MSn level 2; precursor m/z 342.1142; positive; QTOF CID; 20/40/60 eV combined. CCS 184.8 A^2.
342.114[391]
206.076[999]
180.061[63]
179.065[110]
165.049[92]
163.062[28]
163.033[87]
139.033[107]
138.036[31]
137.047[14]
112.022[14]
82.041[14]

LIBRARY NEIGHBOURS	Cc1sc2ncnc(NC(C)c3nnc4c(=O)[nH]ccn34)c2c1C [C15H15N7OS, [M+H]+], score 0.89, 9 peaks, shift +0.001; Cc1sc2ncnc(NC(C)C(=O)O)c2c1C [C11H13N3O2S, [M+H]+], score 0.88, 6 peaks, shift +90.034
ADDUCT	[M+H]+
NEUTRAL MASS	341.1059
CANDIDATE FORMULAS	C19H16FNO4 (+1.7 ppm), C15H15N7OS (+3.1 ppm), C13H18F3NO6 (-5.0 ppm), C12H13F2N7O3 (+6.2 ppm); 72 CHNOPSFCl formulas within 10 ppm
FORMULA	C15H15N7OS
PRECURSOR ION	C15H16N7OS+
RDBE	12
SMILES	c12nnc(C(C)Nc3nc(C)nc4scc(C)c34)n1cc[nH]c2=O
